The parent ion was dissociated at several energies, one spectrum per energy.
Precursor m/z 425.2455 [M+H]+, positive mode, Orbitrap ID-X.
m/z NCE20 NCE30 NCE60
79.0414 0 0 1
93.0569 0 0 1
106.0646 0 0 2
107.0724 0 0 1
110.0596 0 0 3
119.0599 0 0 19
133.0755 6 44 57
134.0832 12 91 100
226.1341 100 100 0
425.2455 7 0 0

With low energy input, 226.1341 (C14H16N3+) is the prominent product ion; with high energy input, 134.0832 (C8H10N2+) is.
What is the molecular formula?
C26H28N6
Assigned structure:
c1ccc(CN(CCN(Cc2ccccn2)Cc2ccccn2)Cc2ccccn2)nc1
What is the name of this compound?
TPEN
